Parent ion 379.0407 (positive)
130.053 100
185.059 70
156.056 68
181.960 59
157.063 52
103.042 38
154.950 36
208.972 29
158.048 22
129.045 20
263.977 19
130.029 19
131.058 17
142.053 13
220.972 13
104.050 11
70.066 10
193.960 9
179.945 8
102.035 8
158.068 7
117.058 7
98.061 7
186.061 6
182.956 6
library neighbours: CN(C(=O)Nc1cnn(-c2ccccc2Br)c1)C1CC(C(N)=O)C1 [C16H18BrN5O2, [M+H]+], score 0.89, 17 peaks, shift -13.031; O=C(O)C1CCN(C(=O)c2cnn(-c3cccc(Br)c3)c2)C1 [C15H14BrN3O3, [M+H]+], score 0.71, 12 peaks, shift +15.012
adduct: [M+H]+
formula: C15H15BrN4O3
fragments: 263.977 C10H7BrN3O+; 220.972 C9H6BrN2+; 156.056 C9H6N3+; 154.950 C6H4Br+; 142.053 C9H6N2+
smiles: c1c(NC(=O)N2CCC(C(=O)O)C2)cnn1-c1ccccc1Br
instrument: Bruker timsTOF Pro 2
collision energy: 60 eV
ccs: 184.4
